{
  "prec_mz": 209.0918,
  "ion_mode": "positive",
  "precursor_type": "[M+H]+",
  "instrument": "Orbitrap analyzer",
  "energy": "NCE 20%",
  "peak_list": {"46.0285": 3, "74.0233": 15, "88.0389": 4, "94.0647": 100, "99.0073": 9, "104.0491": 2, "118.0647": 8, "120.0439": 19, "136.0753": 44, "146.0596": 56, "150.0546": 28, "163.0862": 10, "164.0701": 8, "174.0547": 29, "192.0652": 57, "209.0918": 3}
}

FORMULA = C10H12N2O3
SMILES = Nc1ccccc1C(=O)CC(N)C(=O)O
NAME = kynurenine
REPORTED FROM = Homo sapiens
